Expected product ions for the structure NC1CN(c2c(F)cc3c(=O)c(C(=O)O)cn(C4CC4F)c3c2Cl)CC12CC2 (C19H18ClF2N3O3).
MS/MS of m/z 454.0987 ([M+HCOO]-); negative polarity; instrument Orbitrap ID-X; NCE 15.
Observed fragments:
44.998 [100] = CHO2-
306.080 [16]
350.069 [9] = C19H13ClN3O2-
408.092 [20] = C19H17ClF2N3O3-
